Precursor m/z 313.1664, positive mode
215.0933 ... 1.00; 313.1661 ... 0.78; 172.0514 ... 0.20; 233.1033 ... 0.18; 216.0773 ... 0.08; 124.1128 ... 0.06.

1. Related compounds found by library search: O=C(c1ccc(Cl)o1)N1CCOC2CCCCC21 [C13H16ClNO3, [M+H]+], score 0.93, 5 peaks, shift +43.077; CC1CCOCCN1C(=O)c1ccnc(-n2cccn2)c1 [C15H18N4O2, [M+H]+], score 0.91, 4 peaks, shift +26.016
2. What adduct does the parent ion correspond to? [M+H]+
3. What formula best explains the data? C17H20N4O2
4. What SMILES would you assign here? O=C(c1cnn(-c2ccccc2)n1)N1CCOC2CCCCC21
5. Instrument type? Bruker timsTOF Pro 2
6. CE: 20 eV
7. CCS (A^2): 174.5
